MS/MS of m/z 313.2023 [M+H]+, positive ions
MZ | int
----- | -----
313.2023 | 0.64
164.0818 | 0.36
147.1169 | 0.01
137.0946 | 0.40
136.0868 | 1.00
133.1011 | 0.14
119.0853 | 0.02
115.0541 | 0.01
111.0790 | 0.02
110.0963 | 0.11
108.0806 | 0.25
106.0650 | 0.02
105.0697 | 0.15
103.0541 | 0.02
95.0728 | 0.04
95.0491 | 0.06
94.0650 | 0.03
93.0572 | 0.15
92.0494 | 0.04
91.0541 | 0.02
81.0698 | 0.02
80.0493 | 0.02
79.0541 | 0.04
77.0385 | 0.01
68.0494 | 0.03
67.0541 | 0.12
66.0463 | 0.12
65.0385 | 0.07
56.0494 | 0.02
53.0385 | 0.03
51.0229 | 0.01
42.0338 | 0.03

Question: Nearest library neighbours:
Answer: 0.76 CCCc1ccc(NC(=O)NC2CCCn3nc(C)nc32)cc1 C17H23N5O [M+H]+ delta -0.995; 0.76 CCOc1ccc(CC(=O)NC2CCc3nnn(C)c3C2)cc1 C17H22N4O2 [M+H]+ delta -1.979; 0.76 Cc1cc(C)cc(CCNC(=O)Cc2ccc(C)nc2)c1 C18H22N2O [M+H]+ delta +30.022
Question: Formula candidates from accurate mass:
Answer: C18H24N4O (0.0 ppm), C10H26ClFN8 (-0.9 ppm), C8H22F2N10O (+1.3 ppm), C10H28N6O3S (+2.1 ppm), C11H21FN10 (+5.0 ppm); 10 CHNOPSFCl formulas within 5 ppm
Question: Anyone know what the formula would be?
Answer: C18H24N4O
Question: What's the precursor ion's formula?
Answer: C18H25N4O+
Question: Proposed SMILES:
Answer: CCc1ccc(CCNC(=O)C2CCCc3nnn(C)c32)cc1
Question: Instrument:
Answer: Orbitrap ID-X, MSn scans merged into one pseudo-MS2
Question: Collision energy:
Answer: merged NCE 20/40/45/60
